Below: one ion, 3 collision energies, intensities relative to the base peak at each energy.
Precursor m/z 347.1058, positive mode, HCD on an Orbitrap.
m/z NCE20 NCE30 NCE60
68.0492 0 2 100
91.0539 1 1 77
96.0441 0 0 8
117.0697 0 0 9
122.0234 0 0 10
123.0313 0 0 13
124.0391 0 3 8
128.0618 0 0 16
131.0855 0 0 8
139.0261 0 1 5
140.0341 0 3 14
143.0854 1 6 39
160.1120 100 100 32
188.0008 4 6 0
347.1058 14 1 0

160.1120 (C11H14N+) dominates at low energy and 68.0492 (C4H6N+) at high energy.
Question: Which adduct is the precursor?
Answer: [M+H]+
Question: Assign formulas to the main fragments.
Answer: 160.1120 C11H14N+, 143.0854 C11H11+, 128.0618 C10H8+, 123.0313 C6H5NO2+, 122.0234 C6H4NO2+, 91.0539 C7H7+, 68.0492 C4H6N+
Question: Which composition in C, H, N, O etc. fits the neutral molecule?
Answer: C17H18N2O4S
Question: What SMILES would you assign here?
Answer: C1CC(Cc2ccccc2)CN1S(=O)(=O)c1cncc(C(=O)O)c1
